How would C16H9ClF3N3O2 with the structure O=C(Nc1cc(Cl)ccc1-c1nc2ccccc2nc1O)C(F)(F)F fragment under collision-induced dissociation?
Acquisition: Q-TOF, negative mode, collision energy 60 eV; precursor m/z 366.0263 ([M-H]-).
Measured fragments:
68.9950  77% (CF3-)
112.0012  4% (C2HF3NO-)
216.0564  64% (C14H6N3-)
232.0506  4% (C14H6N3O-)
252.0327  100% (C14H7ClN3-)
